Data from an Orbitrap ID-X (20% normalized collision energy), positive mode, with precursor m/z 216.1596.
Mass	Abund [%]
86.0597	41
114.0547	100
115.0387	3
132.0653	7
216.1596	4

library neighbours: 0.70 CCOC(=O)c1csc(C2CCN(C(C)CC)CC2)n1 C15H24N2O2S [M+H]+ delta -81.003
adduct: [M+H]+
formula: C11H21NO3
precursor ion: C11H22NO3+
fragments: 132.0653 C5H10NO3+; 114.0547 C5H8NO2+; 86.0597 C4H8NO+
class: Organic acids and derivatives > Carboxylic acids and derivatives > Amino acids, peptides, and analogues
smiles: CCCCCCOC(=O)CCC(=O)CN
name: Hexaminolevulinate
